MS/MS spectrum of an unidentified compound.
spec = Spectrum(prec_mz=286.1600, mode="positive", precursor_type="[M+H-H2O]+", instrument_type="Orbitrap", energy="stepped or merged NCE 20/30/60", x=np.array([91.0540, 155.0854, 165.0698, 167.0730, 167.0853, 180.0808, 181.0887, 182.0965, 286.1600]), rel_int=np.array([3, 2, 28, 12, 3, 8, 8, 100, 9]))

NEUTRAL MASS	303.1623
PRECURSOR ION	C21H20N+
FRAGMENTS	182.0965 C13H12N+, 181.0887 C13H11N+, 180.0808 C13H10N+, 165.0698 C13H9+
FORMULA	C21H21NO
GROUPS	alcohol; aniline nitrogen; benzene ring
SMILES	OC(CC(Nc1ccccc1)c1ccccc1)c1ccccc1
